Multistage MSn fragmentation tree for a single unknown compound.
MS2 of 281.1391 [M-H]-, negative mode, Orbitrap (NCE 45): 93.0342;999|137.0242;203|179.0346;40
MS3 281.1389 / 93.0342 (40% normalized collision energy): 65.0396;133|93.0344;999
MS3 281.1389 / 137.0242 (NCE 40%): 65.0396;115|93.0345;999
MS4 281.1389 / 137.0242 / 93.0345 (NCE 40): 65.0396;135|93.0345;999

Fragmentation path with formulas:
C15H21O5-, minus C9H16O4 gives C6H5O-
C15H21O5-, minus C8H16O2 gives C7H5O3-, minus CO2 gives C6H5O-
1. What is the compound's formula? C15H22O5
2. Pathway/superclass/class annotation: Terpenoids > Sesquiterpenoids
3. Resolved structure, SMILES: CC(CO)CCCC(C)(O)c1ccc(C(=O)O)cc1O
4. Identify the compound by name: 12-Hydroxysydonic acid
5. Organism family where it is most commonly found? Trichocomaceae
